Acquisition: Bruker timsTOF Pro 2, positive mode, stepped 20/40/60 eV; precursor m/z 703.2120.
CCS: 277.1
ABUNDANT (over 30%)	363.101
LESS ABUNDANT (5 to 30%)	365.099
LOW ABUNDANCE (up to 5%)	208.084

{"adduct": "[2M+Na]+", "formula": "C16H16N6OS", "smiles": "CCc1nnc(NC(=O)c2nc(C3CC3)n(-c3ccccc3)n2)s1"}
